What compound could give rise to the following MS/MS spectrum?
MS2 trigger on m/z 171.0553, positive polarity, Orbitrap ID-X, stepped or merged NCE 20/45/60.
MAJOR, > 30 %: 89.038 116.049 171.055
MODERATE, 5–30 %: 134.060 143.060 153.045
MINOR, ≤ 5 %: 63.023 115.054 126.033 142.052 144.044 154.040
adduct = [M+H-H2O]+
neutral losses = H2O (water) to 153.045, CO (carbon monoxide) to 143.060
formula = C10H8N2O2
smiles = O=C(O)c1ccccc1-c1cn[nH]c1
name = 2-(1H-pyrazol-4-yl)benzoic acid
